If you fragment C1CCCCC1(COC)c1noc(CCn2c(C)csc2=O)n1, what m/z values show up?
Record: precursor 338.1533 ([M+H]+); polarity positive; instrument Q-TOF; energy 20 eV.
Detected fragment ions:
mass,RelativeIntensity
223.145,999
169.135,156
338.154,124
170.028,98
170.119,59
95.086,44
191.119,36
137.108,29
